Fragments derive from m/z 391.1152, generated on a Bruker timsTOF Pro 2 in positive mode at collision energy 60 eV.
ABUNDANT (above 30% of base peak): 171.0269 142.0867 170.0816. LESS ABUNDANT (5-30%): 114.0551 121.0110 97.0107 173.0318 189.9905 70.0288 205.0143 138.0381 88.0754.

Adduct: [M+H]+
Neutral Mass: 390.1072
Formula: C19H22N2O3S2
Fragments: 170.0816 C8H12NO3+; 142.0867 C7H12NO2+; 121.0110 C7H5S+; 114.0551 C5H8NO2+; 97.0107 C5H5S+
Smiles: O=C(CCC(=O)N1CCc2sccc2C1c1cccs1)N1CCOCC1
